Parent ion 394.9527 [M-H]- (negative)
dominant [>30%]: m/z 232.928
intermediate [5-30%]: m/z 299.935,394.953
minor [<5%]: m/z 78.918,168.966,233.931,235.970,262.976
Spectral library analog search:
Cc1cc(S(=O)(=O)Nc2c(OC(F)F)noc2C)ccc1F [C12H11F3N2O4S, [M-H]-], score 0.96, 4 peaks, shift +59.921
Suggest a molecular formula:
C12H11BrF2N2O4S
What's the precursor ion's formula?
C12H10BrF2N2O4S-
Give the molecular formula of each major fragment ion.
232.928 C7H6BrO2S-; 168.966 C7H6Br-; 78.918 Br-
Hallmark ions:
78.918 = bromide
Please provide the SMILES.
Cc1ccc(Br)cc1S(=O)(=O)Nc1c(OC(F)F)noc1C
Which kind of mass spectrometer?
Bruker timsTOF Pro 2
Energy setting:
20 eV
CCS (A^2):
167.0
